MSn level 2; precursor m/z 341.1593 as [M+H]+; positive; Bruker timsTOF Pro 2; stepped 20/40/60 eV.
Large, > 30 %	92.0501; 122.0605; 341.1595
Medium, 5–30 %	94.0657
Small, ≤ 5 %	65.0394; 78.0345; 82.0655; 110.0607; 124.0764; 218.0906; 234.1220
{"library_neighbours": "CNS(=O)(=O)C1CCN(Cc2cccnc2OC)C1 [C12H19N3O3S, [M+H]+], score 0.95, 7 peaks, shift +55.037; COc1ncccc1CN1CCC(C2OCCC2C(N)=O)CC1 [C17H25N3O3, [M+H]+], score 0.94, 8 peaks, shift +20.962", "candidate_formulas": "C13H29ClN4S2 (-0.6 ppm), C16H19F3N4O (+2.7 ppm), C21H24O2S (+6.8 ppm), C15H21FN4O4 (-7.8 ppm); 49 CHNOPSFCl formulas within 10 ppm", "formula": "C16H19F3N4O", "fragments": "124.0764 C7H10NO+, 122.0605 C7H8NO+", "smiles": "COc1ncccc1CN1CCC(c2nc(C(F)(F)F)c[nH]2)CC1"}
